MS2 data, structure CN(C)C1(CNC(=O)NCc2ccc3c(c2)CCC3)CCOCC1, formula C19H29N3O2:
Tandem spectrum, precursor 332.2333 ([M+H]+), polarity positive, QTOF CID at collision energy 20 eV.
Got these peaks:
mz[332.234]=100
mz[287.176]=89
mz[114.092]=11
mz[185.129]=9
mz[159.150]=8
mz[257.166]=6
mz[131.086]=4
mz[97.065]=4
